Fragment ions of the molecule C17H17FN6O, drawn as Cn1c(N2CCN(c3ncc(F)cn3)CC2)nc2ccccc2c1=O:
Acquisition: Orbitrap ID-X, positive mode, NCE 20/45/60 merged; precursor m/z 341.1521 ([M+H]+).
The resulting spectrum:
113.0508(2%),115.0301(2%),124.0304(2%),131.0602(4%),132.0443(2%),140.0617(14%),145.0759(2%),146.0598(8%),159.0551(37%),166.0775(13%),202.0973(90%),341.1517(100%)
